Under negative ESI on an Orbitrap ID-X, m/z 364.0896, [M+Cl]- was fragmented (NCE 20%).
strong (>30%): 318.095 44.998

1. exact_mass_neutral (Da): 329.1198
2. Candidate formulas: C8H21FN7O2PS (+0.9 ppm), C11H18F3N3O5 (+1.0 ppm), C17H19N3O2S (+1.2 ppm), C9H23N5O4S2 (+3.2 ppm); 24 CHNOPSFCl formulas within 5 ppm
3. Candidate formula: C17H19N3O2S
4. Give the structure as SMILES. Cn1cc(C(O)CNC(=O)NCc2cccs2)c2ccccc21
